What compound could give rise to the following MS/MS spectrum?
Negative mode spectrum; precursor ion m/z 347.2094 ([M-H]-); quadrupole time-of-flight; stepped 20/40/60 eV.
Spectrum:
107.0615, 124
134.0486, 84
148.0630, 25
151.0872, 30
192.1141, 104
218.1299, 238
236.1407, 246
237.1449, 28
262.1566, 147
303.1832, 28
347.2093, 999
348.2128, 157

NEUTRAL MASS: 348.2161
FRAGMENTS: 262.1566 C14H20N3O2-; 236.1407 C12H18N3O2-; 218.1299 C12H16N3O-
FORMULA: C18H28N4O3
RDBE: 7
SMILES: C1(C)(C)CN(C(=O)c2n[nH]c3c2CC(C)OC3C)CC(=O)N1C(C)C
